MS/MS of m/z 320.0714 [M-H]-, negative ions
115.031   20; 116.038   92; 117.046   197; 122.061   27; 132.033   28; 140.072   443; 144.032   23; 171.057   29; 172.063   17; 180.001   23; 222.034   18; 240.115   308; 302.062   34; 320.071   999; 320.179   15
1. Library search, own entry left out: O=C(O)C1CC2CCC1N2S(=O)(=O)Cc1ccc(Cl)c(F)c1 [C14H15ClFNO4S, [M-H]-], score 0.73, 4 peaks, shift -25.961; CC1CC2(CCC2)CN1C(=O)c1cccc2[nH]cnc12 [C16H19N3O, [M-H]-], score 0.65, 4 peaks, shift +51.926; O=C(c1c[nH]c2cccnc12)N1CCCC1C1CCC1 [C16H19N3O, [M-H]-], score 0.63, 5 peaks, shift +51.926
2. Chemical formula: C14H15N3O4S
3. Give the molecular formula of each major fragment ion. 302.062 C14H12N3O3S-; 140.072 C7H10NO2-; 117.046 C7H5N2-; 116.038 C7H4N2-
4. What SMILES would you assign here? O=C(O)C1CC2CCC1N2S(=O)(=O)c1c[nH]c2ncccc12
5. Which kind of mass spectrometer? Bruker timsTOF Pro 2
6. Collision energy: 20/40/60 eV combined
7. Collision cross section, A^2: 164.5
